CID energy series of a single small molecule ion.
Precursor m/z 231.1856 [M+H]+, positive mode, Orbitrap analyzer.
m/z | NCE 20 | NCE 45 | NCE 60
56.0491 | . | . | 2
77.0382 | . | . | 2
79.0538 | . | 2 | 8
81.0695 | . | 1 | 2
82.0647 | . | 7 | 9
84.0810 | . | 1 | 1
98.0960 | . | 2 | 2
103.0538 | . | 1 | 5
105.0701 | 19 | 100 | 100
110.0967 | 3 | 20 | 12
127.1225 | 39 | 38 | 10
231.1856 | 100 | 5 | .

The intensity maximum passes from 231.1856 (C15H23N2+) at low energy to 105.0701 (C8H9+) at high energy.
Q: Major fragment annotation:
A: 127.1225 C7H15N2+, 110.0967 C7H12N+, 105.0701 C8H9+
Q: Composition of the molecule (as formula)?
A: C15H22N2
Q: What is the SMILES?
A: CC(NC1CN2CCC1CC2)c1ccccc1
